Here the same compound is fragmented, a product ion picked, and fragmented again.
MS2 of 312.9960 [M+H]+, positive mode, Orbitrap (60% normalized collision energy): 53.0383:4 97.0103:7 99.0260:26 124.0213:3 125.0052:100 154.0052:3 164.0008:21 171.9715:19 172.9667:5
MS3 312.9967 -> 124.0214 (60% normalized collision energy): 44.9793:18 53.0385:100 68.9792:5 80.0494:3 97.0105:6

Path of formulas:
C13H11Cl2N2OS+ -(C7H5Cl2NO)-> C6H6NS+
{"formula": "C13H10Cl2N2OS", "smiles": "Cc1ccsc1C(=O)NN=Cc1c(Cl)cccc1Cl"}
